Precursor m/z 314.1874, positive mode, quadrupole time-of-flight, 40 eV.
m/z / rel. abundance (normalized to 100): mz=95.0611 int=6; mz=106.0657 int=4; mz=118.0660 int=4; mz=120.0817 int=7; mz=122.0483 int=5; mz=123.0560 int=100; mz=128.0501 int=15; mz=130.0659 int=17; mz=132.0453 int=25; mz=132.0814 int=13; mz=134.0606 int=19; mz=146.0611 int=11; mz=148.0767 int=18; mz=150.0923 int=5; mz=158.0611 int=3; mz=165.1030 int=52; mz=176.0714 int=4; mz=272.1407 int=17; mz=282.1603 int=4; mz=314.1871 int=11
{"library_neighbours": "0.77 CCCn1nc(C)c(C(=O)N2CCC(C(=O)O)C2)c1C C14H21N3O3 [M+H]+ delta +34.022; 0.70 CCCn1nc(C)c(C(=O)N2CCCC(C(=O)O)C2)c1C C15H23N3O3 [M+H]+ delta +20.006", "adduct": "[M+H]+", "candidate_formulas": "C18H23N3O2 (+3.5 ppm), C10H28ClN7S (-4.5 ppm), C15H24F5N (-8.8 ppm), C11H28FN5S2 (+9.9 ppm); 26 CHNOPSFCl formulas within 10 ppm", "formula": "C18H23N3O2", "fragments": "165.1030 C9H13N2O+, 148.0767 C9H10NO+, 134.0606 C8H8NO+, 132.0453 C8H6NO+, 123.0560 C6H7N2O+", "smiles": "CCCn1nc(C)c(C(=O)N2CC(CO)c3ccccc32)c1C"}
